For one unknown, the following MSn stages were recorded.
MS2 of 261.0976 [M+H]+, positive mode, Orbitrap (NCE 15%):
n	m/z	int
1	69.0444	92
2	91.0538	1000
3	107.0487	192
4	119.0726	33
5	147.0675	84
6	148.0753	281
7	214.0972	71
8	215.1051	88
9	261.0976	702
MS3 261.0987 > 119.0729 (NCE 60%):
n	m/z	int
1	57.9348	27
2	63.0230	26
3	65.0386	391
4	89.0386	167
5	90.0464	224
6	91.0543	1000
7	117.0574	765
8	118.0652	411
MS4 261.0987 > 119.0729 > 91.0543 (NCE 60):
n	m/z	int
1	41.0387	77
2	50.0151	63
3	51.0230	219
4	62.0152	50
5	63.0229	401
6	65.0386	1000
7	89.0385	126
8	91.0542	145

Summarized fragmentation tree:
C12H13N4O3+ -(C4H4N3O3)-> C8H9N+ -(CH2N)-> C7H7+
formula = C12H12N4O3
smiles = O=C(Cn1ccnc1[N+](=O)[O-])NCc1ccccc1
name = Benznidazole
